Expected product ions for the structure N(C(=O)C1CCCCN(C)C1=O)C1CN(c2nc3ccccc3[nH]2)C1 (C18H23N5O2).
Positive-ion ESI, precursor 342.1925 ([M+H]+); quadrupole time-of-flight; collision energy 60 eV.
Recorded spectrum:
[84.081 40]  [92.050 52]  [118.053 133]  [119.061 220]  [129.045 61]  [130.065 56]  [131.060 37]  [132.068 118]  [133.066 64]  [134.071 78]  [144.056 94]  [145.077 76]  [146.072 1000]  [155.060 35]  [157.064 32]  [158.072 42]  [160.088 63]  [170.072 43]  [172.087 547]  [215.093 568]
